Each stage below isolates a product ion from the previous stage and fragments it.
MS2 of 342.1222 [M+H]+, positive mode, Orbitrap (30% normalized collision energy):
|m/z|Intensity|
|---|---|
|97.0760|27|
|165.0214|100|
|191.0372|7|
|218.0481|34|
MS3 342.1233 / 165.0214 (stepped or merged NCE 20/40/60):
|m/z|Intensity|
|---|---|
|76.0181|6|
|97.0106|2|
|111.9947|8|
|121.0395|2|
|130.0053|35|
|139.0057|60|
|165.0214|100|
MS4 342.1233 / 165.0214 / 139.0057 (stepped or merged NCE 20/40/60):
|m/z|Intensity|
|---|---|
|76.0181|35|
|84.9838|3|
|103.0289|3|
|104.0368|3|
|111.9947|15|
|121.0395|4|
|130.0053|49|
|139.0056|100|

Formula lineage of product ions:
C16H17ClN7+, minus C8H11N5 gives C8H6ClN2+, minus C2H2 gives C6H4ClN2+
Which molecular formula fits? C16H16ClN7. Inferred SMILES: CCc1nccn1Cc1cn(Cc2cn3cc(Cl)ccc3n2)nn1.
